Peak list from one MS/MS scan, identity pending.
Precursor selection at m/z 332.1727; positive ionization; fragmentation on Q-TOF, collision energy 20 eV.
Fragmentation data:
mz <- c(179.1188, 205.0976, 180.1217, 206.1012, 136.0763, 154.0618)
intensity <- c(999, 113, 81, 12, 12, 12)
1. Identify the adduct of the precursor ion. [M+H]+
2. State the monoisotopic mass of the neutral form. 331.1644
3. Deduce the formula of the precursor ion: C16H22N5O3+
4. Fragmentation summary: 205.0976 C11H13N2O2+; 179.1188 C10H15N2O+
5. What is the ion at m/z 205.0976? C11H13N2O2+
6. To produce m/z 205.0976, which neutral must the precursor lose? C5H9N3O
7. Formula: C16H21N5O3
8. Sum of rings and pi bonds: 9
9. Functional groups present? phenol; aniline nitrogen; urea; benzene ring; piperazine
10. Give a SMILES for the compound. Cc1noc(CCNC(=O)N2CCN(c3ccccc3O)CC2)n1
